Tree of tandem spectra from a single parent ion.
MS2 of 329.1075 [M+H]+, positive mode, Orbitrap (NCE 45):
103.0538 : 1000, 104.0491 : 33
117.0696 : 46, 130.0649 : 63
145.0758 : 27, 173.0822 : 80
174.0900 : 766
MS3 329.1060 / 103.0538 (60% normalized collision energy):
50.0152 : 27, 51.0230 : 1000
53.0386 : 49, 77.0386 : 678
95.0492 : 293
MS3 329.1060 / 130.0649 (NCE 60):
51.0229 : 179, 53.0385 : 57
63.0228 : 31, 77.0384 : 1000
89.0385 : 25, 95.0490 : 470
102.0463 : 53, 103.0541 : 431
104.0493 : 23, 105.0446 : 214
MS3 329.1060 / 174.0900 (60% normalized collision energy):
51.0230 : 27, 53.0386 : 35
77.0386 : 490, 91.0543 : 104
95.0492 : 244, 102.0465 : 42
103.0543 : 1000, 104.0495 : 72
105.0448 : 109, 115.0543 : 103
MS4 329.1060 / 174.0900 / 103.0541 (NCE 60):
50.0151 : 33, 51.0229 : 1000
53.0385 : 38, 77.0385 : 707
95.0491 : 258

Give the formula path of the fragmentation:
C16H17N4O2S+, minus C7H7O2S gives C9H10N4+
- Proposed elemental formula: C16H16N4O2S
- Annotation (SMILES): Cc1ccc(S(=O)(=O)Nn2nnc(-c3ccccc3)c2C)cc1
